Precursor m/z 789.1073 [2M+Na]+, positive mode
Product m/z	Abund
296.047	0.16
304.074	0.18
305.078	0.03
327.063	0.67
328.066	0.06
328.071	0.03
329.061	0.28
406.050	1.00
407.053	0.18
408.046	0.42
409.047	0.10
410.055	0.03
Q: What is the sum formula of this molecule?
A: C17H18ClNO5S
Q: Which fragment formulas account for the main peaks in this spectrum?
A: 328.071 C16H16ClNNaO3+; 304.074 C16H15ClNO3+
Q: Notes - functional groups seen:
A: amide, sulfone, methoxy, benzene ring, furan, aryl chloride
Q: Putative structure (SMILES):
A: COc1ccc(Cl)c2c1N(C(=O)c1ccc(CS(C)(=O)=O)o1)CCC2
Q: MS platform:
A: Bruker timsTOF Pro 2
Q: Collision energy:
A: 60 eV
Q: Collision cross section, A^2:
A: 271.5
